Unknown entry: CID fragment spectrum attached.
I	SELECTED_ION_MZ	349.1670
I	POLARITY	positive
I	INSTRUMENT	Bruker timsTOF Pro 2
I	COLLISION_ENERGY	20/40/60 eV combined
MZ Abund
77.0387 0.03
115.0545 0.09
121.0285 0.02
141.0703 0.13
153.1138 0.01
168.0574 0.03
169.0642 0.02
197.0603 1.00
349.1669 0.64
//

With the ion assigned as [M+H]+, the free molecule has mass 349.1670 - 1.0073 = 348.1597.
Of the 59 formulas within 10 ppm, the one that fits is C20H20N4O2 (+3.2 ppm, RDBE 13).
Proposed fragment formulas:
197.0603 C13H9O2+, loss of C7H12N4
141.0703 C11H9+, loss of C9H12N4O2
Q: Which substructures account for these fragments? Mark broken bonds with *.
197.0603 *C(=O)c1ccccc1Oc1ccccc1
Everything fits 3-ethyl-7-(2-phenoxybenzoyl)-5H,6H,7H,8H-[1,2,4]triazolo[4,3-a]pyrazine, C20H20N4O2, SMILES CCc1nnc2n1CCN(C(=O)c1ccccc1Oc1ccccc1)C2.
